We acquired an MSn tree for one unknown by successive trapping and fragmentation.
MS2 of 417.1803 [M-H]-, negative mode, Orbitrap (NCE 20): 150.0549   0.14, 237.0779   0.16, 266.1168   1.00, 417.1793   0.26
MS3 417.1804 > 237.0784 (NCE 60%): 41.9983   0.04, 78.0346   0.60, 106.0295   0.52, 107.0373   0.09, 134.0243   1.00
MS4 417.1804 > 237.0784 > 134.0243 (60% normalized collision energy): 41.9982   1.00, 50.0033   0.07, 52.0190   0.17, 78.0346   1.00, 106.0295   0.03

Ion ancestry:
C25H25N2O4- -(C10H14NO2)-> C15H11NO2- -(C8H7)-> C7H4NO2-
Formula	C25H26N2O4
Smiles	CCOc1ccc(NC(=O)C(Cc2ccccc2)NC(=O)c2ccc(OC)cc2)cc1
